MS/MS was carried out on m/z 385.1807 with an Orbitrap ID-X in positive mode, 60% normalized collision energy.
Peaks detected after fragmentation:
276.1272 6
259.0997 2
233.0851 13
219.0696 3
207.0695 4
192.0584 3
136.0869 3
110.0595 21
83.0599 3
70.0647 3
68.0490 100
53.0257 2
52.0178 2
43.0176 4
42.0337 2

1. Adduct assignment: [M+H]+
2. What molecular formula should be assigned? C19H24N6OS
3. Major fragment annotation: 276.1272 C13H18N5S+, 233.0851 C11H13N4S+, 207.0695 C9H11N4S+, 110.0595 C6H8NO+, 68.0490 C4H6N+
4. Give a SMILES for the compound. Cc1onc(C)c1CN1CCN(c2ccc(-c3sc(C)nc3C)nn2)CC1
